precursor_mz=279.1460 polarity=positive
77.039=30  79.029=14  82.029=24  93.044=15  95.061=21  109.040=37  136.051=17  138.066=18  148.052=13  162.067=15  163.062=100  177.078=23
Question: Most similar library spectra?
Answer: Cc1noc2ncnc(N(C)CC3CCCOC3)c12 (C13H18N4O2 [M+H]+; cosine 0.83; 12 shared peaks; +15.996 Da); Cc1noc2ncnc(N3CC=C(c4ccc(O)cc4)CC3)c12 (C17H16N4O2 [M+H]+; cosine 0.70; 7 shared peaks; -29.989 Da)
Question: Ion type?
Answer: [M+H]+
Question: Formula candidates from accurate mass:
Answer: C13H18N4O3 (+3.0 ppm), C13H26O2S2 (+4.7 ppm), C8H19ClN8O (+6.1 ppm), C10H22N4O3S (-9.1 ppm); 13 CHNOPSFCl formulas within 10 ppm
Question: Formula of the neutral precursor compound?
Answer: C13H18N4O3
Question: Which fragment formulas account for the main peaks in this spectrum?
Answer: 177.078 C8H9N4O+; 163.062 C7H7N4O+; 162.067 C8H8N3O+; 136.051 C6H6N3O+; 77.039 C6H5+
Question: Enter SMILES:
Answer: Cc1noc2ncnc(N(C)CC3(O)CCOCC3)c12
Question: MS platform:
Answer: Bruker timsTOF Pro 2
Question: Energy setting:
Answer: 60 eV
Question: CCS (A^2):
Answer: 162.8
